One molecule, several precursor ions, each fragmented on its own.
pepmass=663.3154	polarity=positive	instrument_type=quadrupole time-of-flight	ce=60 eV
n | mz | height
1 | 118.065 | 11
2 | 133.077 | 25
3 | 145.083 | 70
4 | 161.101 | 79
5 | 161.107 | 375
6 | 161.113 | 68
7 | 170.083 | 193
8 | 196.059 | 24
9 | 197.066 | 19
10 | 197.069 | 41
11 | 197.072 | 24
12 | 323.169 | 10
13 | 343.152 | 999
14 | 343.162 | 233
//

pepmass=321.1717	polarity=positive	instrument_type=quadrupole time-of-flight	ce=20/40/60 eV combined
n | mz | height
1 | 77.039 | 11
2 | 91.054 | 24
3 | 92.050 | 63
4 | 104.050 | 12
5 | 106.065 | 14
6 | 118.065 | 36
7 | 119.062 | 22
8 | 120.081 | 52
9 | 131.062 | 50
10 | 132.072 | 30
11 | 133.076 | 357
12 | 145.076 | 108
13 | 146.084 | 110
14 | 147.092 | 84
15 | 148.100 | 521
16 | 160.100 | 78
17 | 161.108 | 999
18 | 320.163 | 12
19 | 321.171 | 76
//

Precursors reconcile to 320.1631 from 663.3154 as [2M+Na]+, 320.1644 from 321.1717 as [M+H]+.
FORMULA: C19H20N4O
FRAGMENTS: from the [2M+Na]+ precursor, 343.152 C19H20N4NaO+, 197.069 C10H10N2NaO+, 161.107 C10H13N2+
SMILES: Cc1ccc(-c2nnc(CN3CCN(C)c4ccccc43)o2)cc1
